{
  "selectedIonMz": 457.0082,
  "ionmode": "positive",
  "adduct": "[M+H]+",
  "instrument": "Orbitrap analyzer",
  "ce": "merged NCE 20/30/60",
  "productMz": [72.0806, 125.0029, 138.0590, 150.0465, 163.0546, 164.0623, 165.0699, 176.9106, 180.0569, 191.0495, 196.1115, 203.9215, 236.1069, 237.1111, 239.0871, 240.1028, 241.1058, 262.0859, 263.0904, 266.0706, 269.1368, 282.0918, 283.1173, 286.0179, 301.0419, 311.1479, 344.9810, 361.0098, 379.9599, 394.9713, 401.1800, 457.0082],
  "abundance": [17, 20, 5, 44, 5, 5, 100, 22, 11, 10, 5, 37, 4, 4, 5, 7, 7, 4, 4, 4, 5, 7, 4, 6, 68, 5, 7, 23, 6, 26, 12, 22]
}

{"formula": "C17H15BrClFN4O3", "smiles": "Fc1c(Nc2ccc(Br)cc2Cl)c(C(=O)NOCCO)cc2c1ncn2C", "name": "Selumetinib"}
